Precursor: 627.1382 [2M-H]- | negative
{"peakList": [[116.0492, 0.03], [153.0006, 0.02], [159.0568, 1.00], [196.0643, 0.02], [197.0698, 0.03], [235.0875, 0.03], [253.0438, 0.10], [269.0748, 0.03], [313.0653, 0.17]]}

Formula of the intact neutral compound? C16H14N2O3S
Interpreted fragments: 313.0653 C16H13N2O3S-; 253.0438 C14H9N2OS-; 159.0568 C9H7N2O-
Which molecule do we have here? 3-[(1H-indol-6-yl)formamido]-3-(thiophen-2-yl)propanoic acid
Putative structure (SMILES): O=C(O)CC(NC(=O)c1ccc2cc[nH]c2c1)c1cccs1
Which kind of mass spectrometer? Bruker timsTOF Pro 2
Energy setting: 60 eV
Collision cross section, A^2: 256.8
